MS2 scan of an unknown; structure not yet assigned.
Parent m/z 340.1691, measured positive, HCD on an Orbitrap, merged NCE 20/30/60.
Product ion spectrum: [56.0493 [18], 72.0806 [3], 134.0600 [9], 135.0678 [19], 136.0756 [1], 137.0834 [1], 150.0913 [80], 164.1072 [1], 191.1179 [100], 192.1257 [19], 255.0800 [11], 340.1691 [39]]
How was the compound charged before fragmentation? [M+H]+
Formula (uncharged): C16H25N3O3S
What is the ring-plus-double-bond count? 6
Please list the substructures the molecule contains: methoxy, aniline nitrogen, sulfonamide, benzene ring, piperazine, pyrrolidine
Connectivity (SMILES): COc1ccccc1N1CCN(S(=O)(=O)N2CCC(C)C2)CC1
